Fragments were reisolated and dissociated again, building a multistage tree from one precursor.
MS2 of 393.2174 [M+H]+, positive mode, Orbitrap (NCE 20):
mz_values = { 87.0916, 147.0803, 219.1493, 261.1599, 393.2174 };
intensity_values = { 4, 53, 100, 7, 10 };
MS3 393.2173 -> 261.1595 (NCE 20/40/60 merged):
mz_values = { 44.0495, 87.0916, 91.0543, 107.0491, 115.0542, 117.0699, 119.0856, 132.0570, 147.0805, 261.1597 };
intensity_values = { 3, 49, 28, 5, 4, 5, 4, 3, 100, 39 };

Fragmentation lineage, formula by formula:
C24H29N2O3+ -(C9H8O)-> C15H21N2O2+
{"formula": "C24H28N2O3", "smiles": "COc1cccc2c1C(C(=O)N1CCN(C(=O)Cc3ccccc3C)CC1)CC2"}
